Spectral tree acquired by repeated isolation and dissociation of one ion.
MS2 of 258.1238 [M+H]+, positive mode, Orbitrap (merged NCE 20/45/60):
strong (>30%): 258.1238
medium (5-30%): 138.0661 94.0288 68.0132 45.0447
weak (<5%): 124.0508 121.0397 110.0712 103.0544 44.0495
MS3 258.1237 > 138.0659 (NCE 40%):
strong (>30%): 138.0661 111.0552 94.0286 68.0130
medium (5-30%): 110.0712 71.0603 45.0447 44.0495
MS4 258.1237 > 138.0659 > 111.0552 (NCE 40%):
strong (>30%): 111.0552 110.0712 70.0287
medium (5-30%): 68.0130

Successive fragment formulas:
C14H16N3O2+ -(C8H8O)-> C6H8N3O+ -(CHN)-> C5H7N2O+
{"formula": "C14H15N3O2", "smiles": "O=c1cc(N2CCOC(c3ccccc3)C2)nc[nH]1"}
